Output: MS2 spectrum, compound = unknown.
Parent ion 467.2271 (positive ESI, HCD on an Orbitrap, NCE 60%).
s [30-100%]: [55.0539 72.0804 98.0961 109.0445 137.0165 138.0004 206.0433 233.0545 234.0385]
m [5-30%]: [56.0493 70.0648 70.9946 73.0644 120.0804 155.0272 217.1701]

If [M+H]+ is correct, the neutral compound is 467.2271 - 1.0073 = 466.2198 Da.
There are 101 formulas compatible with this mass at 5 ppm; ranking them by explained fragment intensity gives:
C26H31FN4OS -0.9 ppm, 100%
C18H27FN10O4 -0.5 ppm, 81%
C20H30F4N4O4 -1.1 ppm, 81%
With C26H31FN4OS, the peak at m/z 137.0165 becomes C6H5N2S+; with C18H27FN10O4 it stays unassigned.
Preferred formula C26H31FN4OS -- -0.9 ppm, RDBE 13, strongest fragment support.
Reading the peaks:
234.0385 C12H9FNOS+, loss of C14H23N3
233.0545 C12H10FN2S+, loss of C14H22N2O
206.0433 C11H9FNS+, loss of C15H23N3O
138.0004 C6H4NOS+, loss of C20H28FN3
137.0165 C6H5N2S+, loss of C20H27FN2O
98.0961 C6H12N+, loss of C20H20FN3OS
72.0804 C4H10N+, loss of C22H22FN3OS
What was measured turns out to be O=C(Cc1csc(Cc2ccc(F)cc2)n1)NCCCCN1CCN(c2ccccc2)CC1, i.e. C26H31FN4OS.
